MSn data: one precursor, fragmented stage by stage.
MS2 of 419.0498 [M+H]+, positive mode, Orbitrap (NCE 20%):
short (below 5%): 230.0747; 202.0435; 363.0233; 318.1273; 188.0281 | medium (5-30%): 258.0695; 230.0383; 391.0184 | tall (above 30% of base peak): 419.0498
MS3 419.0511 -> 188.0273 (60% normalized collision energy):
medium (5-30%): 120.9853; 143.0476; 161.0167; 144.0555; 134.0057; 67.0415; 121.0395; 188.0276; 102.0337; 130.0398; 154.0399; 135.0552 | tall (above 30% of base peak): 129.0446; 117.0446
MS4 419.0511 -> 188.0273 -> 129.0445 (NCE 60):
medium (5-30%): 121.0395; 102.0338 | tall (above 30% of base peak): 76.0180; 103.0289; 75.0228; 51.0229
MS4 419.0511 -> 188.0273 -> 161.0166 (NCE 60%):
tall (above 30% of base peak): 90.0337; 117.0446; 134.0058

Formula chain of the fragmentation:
C19H17Cl2N4OS+ -(C10H11Cl2NO)-> C9H6N3S+ -(CHNS)-> C8H5N2+
C19H17Cl2N4OS+ -(C10H11Cl2NO)-> C9H6N3S+ -(CHN)-> C8H5N2S+
1. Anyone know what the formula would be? C19H16Cl2N4OS
2. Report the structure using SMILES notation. N#Cc1cc2c(nc1SCC(=O)Nc1cc(Cl)ccc1Cl)C1CCN2CC1
